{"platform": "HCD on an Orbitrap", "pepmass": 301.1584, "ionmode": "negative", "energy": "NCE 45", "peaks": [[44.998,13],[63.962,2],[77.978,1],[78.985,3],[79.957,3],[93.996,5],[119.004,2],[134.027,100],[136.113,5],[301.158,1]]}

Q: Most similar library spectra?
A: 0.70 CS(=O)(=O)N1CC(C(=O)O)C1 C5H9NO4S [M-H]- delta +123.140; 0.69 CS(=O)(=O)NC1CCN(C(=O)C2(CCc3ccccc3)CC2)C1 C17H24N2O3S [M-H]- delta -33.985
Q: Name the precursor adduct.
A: [M-H]-
Q: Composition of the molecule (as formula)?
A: C14H26N2O3S
Q: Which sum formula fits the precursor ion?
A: C14H25N2O3S-
Q: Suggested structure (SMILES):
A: CC(C)(NS(C)(=O)=O)C(=O)N1CCC2(CCCC2)CC1
